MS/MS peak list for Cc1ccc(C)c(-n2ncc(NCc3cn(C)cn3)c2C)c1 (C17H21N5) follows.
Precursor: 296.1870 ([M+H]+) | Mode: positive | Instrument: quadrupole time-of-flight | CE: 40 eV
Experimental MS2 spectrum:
High [>30%]:
95.0606
Mid [5-30%]:
105.0704, 146.0970, 83.0606
Low [<5%]:
214.1341, 68.0497, 175.0987, 131.0732
